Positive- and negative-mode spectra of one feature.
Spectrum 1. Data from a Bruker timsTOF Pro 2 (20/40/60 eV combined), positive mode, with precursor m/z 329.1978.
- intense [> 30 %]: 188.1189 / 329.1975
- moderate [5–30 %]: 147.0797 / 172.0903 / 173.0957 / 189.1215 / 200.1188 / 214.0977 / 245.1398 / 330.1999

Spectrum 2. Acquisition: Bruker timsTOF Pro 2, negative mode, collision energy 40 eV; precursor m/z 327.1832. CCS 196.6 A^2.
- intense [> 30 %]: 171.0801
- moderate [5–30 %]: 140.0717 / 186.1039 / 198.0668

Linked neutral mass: 328.1905 from 329.1978 as [M+H]+; 328.1905 from 327.1832 as [M-H]-
Question: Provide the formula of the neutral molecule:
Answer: C18H24N4O2
Question: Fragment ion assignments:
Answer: from the [M-H]- precursor, 198.0668 C11H8N3O-; 186.1039 C11H12N3-; 140.0717 C7H10NO2-
Question: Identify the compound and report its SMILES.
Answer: Cn1c(C2CC2)nc2cc(NC(=O)CNC(=O)C(C)(C)C)ccc21
